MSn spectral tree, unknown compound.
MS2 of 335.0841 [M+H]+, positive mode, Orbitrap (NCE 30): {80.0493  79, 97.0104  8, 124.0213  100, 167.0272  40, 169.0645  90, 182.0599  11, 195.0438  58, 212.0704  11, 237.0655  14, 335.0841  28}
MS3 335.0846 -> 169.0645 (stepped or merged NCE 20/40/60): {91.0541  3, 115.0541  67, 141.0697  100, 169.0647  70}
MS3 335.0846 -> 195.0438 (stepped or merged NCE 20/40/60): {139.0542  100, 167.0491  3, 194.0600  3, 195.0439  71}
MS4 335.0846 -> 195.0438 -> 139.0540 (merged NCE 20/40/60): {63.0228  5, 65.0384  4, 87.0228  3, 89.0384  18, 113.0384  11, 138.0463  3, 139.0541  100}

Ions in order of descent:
C19H15N2O2S+ -(C7H6N2OS)-> C12H9O+
C19H15N2O2S+ -(C6H8N2S)-> C13H7O2+ -(C2O2)-> C11H7+
formula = C19H14N2O2S
smiles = Cc1ccsc1C=NNC(=O)c1cc2c(ccc3ccccc32)o1
